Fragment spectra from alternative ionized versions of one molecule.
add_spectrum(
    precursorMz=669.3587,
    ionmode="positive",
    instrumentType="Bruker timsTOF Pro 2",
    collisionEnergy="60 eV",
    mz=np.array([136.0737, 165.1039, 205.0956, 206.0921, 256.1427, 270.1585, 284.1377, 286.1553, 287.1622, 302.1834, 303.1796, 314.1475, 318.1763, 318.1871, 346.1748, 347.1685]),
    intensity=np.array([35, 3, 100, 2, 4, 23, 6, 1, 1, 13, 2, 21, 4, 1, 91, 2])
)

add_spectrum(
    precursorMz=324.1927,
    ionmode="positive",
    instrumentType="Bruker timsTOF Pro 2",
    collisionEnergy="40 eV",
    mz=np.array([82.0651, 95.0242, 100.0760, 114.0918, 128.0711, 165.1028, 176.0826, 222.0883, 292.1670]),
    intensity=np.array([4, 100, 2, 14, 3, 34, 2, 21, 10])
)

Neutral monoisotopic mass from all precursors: 323.1847 from 669.3587 as [2M+Na]+, 323.1854 from 324.1927 as [M+H]+.
FORMULA: C16H25N3O4
FRAGMENTS: from the [2M+Na]+ precursor, 346.1748 C16H25N3NaO4+, 314.1475 C15H21N3NaO3+, 302.1834 C15H25N3NaO2+, 270.1585 C14H21N3NaO+, 136.0737 C6H11NNaO+
SMILES: CCC(CC)n1ccc(C(=O)N2CCCC2(COC)C(=O)O)n1
